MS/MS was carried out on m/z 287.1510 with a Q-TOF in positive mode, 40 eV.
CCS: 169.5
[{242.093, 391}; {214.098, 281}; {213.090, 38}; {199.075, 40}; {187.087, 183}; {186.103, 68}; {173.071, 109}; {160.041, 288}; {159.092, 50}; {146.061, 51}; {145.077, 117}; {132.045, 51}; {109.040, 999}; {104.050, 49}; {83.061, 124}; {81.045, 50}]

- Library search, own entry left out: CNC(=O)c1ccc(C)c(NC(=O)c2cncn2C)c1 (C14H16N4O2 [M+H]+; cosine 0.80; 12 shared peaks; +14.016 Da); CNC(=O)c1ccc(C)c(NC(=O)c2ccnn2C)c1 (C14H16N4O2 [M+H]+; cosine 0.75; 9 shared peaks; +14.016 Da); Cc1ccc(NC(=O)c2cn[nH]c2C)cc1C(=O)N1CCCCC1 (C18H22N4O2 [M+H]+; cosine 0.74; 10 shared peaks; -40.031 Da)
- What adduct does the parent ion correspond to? [M+H]+
- Candidate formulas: C15H18N4O2 (+2.6 ppm), C15H26OS2 (+4.2 ppm), C14H22O6 (+7.3 ppm), C12H22N4O2S (-9.2 ppm), C8H23FN6S2 (+9.6 ppm); 22 CHNOPSFCl formulas within 10 ppm
- Neutral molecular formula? C15H18N4O2
- Which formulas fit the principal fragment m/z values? 242.093 C13H12N3O2+, 214.098 C12H12N3O+, 187.087 C11H11N2O+, 160.041 C9H6NO2+, 109.040 C5H5N2O+
- Which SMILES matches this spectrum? CCNC(=O)c1ccc(C)c(NC(=O)c2cncn2C)c1
